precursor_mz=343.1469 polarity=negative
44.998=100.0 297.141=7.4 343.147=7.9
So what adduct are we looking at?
[M+HCOO]-
neutral_monoisotopic_mass:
298.1493
Formula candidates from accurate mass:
C15H20F2N2O2 (-2.0 ppm), C8H17F3N8O (+3.2 ppm), C10H23FN4O3S (+4.0 ppm), C10H18N8O3 (-5.0 ppm); 14 CHNOPSFCl formulas within 5 ppm
Formula:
C15H20F2N2O2
Exercise: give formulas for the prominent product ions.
297.141 C15H19F2N2O2-
Name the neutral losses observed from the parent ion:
CH2O2 (formic acid from the adduct) to 297.141
Top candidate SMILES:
C(F)(F)c1ccc(CNC(=O)NC2CCOC2(C)C)cc1
Instrument:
Orbitrap ID-X
Energy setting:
NCE 15
